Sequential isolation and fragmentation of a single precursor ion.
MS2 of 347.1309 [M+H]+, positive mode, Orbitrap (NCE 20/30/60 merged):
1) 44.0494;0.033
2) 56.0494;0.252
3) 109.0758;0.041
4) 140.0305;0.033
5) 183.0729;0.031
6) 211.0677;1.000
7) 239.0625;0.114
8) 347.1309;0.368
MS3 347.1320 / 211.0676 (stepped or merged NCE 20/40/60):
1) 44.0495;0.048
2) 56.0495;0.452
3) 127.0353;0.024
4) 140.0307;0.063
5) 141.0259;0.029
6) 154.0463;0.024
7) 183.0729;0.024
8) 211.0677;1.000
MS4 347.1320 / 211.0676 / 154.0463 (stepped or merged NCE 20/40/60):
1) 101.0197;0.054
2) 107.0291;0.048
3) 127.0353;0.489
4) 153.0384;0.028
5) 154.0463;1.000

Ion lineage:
C17H17F2N4O2+, minus C7H8N2O gives C10H9F2N2O+, minus C2H3NO gives C8H6F2N+
1. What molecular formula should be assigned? C17H16F2N4O2
2. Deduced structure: Cc1ccnc(NC(=O)CN2CCN(c3ccc(F)c(F)c3)C2=O)c1
